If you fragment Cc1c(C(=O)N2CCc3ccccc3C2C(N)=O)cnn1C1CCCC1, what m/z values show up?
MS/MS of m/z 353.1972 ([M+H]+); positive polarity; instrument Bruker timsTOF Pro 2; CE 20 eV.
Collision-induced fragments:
ProductMz:
353.1973 336.1708 308.1759 240.1125 177.1023 109.0401
Rel. Int.:
7 21 59 2 100 5
Collision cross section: 273.8
